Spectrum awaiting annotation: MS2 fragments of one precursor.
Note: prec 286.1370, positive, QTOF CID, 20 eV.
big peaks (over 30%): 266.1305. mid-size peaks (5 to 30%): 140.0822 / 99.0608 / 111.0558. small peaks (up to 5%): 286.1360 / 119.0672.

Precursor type [M+H]+; M(neutral) = 286.1370 - 1.0073 = 285.1297 Da.
Candidates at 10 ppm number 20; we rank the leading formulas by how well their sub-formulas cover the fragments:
C11H22F2NO3P -2.9 ppm, 100%
C13H17F2N3O2 +2.9 ppm, 100%
C8H15F4N7 -9.8 ppm, 100%
C16H16FN3O +7.0 ppm, 99%
Tie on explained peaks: C13H17F2N3O2 vs C8H15F4N7. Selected C13H17F2N3O2 at +2.9 ppm, RDBE 6.
Fragments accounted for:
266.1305 C13H17FN3O2+, loss of hydrogen fluoride (FH)
140.0822 C6H10N3O+, loss of C7H8F2O
111.0558 C5H7N2O+, loss of C8H11F2NO
99.0608 C6H8F+, loss of C7H10FN3O2
We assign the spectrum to 5-[1-(3,3-difluorocyclohexanecarbonyl)azetidin-3-yl]-3-methyl-1,2,4-oxadiazole, formula C13H17F2N3O2, SMILES Cc1noc(C2CN(C(=O)C3CCCC(F)(F)C3)C2)n1.
